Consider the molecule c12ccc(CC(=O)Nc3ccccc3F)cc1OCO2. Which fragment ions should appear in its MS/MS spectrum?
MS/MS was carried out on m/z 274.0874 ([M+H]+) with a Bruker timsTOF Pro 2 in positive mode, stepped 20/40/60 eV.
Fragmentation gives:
LARGE (>30%)	135.0446 [C8H7O2+]
MEDIUM (5-30%)	274.0879 [C15H13FNO3+]	112.0560 [C6H7FN+]	105.0338 [C7H5O+]	77.0385 [C6H5+]
SMALL (<5%)	111.0480 [C6H6FN+]	110.0402 [C6H5FN+]	107.0494 [C7H7O+]	92.0498 [C6H6N+]	79.0542 [C6H7+]
Ion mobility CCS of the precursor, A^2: 160.2
